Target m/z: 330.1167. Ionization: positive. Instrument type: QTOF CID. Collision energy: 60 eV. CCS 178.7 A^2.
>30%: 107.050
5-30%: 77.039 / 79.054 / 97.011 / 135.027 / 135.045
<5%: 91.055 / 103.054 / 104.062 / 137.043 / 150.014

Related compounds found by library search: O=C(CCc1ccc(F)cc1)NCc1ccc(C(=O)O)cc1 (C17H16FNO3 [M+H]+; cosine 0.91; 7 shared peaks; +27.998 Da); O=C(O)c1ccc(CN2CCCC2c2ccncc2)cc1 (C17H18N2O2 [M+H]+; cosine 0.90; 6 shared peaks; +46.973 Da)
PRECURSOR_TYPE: [M+H]+
Elemental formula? C18H19NO3S
Peak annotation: 135.045 C8H7O2+, 135.027 C8H7S+, 107.050 C7H7O+, 103.054 C8H7+, 97.011 C5H5S+, 91.055 C7H7+, 79.054 C6H7+, 77.039 C6H5+
Molecular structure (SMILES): Cc1ccsc1C1CC1C(=O)N(C)Cc1ccc(C(=O)O)cc1
